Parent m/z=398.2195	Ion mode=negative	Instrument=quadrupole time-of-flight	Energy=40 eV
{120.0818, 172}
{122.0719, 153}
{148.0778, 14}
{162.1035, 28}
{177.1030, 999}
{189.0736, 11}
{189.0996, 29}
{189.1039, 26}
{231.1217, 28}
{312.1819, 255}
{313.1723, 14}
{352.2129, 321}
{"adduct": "[M+HCOO]-", "formula": "C20H27N5O", "groups": "amide, tertiary amine, benzene ring, piperidine", "smiles": "Cc1cc(C)cc(NC(=O)CN2CCCC(c3nncn3C3CC3)C2)c1"}
